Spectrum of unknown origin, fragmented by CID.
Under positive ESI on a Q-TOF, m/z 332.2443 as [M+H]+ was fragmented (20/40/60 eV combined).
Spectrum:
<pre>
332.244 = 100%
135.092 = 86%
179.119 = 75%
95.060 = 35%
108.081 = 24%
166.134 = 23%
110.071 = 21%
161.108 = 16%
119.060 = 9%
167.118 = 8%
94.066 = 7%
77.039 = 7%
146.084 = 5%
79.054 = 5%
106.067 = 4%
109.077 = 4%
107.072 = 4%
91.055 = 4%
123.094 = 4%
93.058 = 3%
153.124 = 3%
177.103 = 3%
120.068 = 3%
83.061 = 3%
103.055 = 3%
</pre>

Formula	C18H29N5O
Groups	pyrazole
Smiles	Cc1c(NCC2CCCOC2c2cnn(C)c2)cnn1CC(C)C
